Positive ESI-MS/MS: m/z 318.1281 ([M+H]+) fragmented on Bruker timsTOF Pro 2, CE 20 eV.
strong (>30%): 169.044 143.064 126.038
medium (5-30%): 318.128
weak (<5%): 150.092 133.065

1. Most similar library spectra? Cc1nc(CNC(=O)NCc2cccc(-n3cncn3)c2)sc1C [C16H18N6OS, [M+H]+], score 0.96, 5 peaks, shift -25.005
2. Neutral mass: 317.1198
3. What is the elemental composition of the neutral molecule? C16H19N3O2S
4. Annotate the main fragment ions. 169.044 C7H9N2OS+, 143.064 C6H11N2S+, 126.038 C6H8NS+
5. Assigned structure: c1(CNC(=O)NC2COc3ccccc3C2)nc(C)c(C)s1
